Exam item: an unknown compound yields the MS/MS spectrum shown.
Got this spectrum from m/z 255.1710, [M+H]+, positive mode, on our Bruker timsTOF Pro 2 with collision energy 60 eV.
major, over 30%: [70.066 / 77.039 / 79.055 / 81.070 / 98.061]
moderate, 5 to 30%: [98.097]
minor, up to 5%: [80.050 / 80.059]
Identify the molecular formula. C13H22N2O3. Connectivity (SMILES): COCC1(CNC(=O)C2CCCC(=O)N2)CCC1.
